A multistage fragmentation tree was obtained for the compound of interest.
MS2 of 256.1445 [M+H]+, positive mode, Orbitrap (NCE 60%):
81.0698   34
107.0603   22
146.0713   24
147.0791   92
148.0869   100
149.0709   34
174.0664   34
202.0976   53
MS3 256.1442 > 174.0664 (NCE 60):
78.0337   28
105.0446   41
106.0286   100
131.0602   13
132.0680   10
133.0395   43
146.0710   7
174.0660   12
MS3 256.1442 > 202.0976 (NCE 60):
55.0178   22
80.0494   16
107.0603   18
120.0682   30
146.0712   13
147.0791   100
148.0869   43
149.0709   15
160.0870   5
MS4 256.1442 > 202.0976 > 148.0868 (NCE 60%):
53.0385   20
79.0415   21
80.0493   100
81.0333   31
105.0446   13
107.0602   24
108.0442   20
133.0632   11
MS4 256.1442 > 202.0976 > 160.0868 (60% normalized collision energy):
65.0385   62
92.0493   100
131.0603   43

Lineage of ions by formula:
C15H18N3O+ -(C6H10)-> C9H8N3O+
C15H18N3O+ -(C4H6)-> C11H12N3O+ -(C3H2O)-> C8H10N3+
C15H18N3O+ -(C4H6)-> C11H12N3O+ -(C2H2O)-> C9H10N3+
Chemical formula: C15H17N3O
2D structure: N(C(=O)C1CC2CC2C1)c1ccc2nc(C)[nH]c2c1
